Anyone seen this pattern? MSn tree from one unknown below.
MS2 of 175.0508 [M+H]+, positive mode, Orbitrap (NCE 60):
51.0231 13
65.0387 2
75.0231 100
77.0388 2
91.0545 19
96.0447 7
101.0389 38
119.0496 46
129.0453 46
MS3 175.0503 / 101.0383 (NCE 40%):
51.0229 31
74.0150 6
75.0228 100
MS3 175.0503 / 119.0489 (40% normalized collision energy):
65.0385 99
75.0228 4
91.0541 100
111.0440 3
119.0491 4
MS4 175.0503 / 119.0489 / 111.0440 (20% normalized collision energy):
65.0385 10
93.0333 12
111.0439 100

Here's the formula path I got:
C9H7N2O2+, minus CN2O gives C8H7O+
FORMULA	C9H6N2O2
SMILES	O=C(O)c1cc2ccccc2nn1
NAME	cinnoline-3-carboxylic acid
